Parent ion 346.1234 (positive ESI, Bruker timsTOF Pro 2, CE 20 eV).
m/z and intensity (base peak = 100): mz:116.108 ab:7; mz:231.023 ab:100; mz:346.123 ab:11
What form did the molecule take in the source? [M+H]+
Which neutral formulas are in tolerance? C17H19N3O3S (+4.1 ppm), C11H20N7O2PS (+7.1 ppm), C11H24NO9P (-8.0 ppm); 70 CHNOPSFCl formulas within 10 ppm
Give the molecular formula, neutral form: C17H19N3O3S
RDB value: 10
2D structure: CC1CN(C(=O)c2sccc2NC(=O)c2ccncc2)CC(C)O1
